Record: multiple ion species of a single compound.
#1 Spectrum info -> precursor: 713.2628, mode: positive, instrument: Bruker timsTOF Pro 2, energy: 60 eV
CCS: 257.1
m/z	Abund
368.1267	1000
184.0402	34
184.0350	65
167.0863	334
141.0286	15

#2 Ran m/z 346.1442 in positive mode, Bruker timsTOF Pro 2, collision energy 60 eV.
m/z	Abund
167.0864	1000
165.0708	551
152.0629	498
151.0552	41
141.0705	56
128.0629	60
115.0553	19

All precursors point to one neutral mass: 345.1368 from 713.2628 as [2M+Na]+, 345.1369 from 346.1442 as [M+H]+.
formula: C22H19NO3
fragments: from the [M+H]+ precursor, 167.0864 C13H11+; 165.0708 C13H9+; 152.0629 C12H8+; 151.0552 C12H7+
smiles: O=C(OCc1ccc(-c2ccccc2)cc1)c1cc2c([nH]c1=O)CCC2
name: {[1,1'-biphenyl]-4-yl}methyl 2-oxo-1H,2H,5H,6H,7H-cyclopenta[b]pyridine-3-carboxylate
